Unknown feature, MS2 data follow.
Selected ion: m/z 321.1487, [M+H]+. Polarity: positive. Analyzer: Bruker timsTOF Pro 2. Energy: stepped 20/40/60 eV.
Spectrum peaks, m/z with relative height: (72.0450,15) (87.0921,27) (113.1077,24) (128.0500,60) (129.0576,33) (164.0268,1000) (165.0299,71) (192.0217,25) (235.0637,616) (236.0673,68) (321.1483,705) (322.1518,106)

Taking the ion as [M+H]+, the neutral mass is 321.1487 - 1.0073 = 320.1414 Da.
formula_candidates=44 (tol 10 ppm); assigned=C16H21ClN4O; error=+3.2 ppm; rdbe=8
Main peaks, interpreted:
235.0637 C12H12ClN2O+, loss of C4H10N2
164.0268 C9H7ClN+, loss of C7H15N3O
129.0576 C9H7N+, loss of C7H15ClN3O
128.0500 C9H6N+, loss of C7H16ClN3O
Interpreted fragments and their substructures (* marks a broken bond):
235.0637 *CCNC(=O)Cc1c[nH]c2cc(Cl)ccc12
164.0268 *Cc1c[nH]c2cc(Cl)ccc12
129.0576 *Cc1c[nH]c2cc(*)ccc12
128.0500 *Cc1c[nH]c2cc(*)ccc12
So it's O=C(Cc1c[nH]c2cc(Cl)ccc12)NCCN1CCNCC1, which fits C16H21ClN4O.
